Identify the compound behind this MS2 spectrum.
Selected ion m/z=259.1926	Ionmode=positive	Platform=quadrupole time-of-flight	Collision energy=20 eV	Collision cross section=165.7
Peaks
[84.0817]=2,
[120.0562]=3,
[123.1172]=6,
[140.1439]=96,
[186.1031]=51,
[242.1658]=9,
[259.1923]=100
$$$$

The [M+H]+ assignment implies a neutral mass of 259.1926 - 1.0073 = 258.1853 Da.
Got 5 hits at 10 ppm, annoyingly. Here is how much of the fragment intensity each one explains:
C15H22N4 +3.4 ppm, 99%
C14H27ClN2 -3.7 ppm, 61%
C12H26N4S -9.7 ppm, 61%
We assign C15H22N4, which fits the MS/MS peaks best (+3.4 ppm; RDBE = 7).
MS2 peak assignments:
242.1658 C15H20N3+, loss of ammonia (H3N)
186.1031 C11H12N3+, loss of C4H11N
140.1439 C9H18N+, loss of C6H5N3
123.1172 C9H15+, loss of C6H8N4
120.0562 C6H6N3+, loss of C9H17N
Suggested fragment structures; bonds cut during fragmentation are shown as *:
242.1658 *C(C)(C)CC(CC(*)(C)C)Nc1ncccc1C#N
140.1439 *C1CC(C)(C)NC(C)(C)C1
120.0562 *Nc1ncccc1C#N
Final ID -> CC1(C)CC(Nc2ncccc2C#N)CC(C)(C)N1 | C15H22N4
